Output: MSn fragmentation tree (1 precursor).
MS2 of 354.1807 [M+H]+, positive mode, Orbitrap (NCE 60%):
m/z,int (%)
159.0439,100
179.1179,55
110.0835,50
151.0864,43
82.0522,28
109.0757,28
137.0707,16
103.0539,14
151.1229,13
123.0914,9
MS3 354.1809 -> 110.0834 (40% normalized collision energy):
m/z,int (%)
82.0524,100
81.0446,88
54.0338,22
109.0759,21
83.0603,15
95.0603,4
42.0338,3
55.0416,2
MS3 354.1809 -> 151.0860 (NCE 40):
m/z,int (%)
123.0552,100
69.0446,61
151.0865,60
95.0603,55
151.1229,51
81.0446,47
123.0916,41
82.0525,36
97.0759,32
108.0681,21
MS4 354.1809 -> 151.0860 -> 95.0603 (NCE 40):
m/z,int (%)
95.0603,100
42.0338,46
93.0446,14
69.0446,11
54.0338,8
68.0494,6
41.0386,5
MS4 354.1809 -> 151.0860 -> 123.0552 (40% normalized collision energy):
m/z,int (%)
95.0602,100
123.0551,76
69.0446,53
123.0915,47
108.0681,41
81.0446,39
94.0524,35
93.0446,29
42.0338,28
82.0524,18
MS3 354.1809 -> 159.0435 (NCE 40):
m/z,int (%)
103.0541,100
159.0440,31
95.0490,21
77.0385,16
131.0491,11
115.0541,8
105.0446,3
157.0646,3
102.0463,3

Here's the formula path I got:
C20H24N3O3+ -(C14H14NO3)-> C6H10N2+
C20H24N3O3+ -(C12H13NO2)-> C8H11N2O+ -(C3H4O)-> C5H7N2+
C20H24N3O3+ -(C12H13NO2)-> C8H11N2O+ -(C2H4)-> C6H7N2O+
C20H24N3O3+ -(C10H17N3O)-> C10H7O2+
Identify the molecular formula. C20H23N3O3. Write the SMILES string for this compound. CCn1ccnc1C1OCCCC1NC(=O)c1oc2ccccc2c1C.
